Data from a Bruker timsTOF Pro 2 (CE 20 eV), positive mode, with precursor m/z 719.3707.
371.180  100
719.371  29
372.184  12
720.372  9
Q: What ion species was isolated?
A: [2M+Na]+
Q: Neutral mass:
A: 348.1910
Q: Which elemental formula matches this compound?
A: C16H24N6O3
Q: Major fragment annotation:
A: 371.180 C16H24N6NaO3+
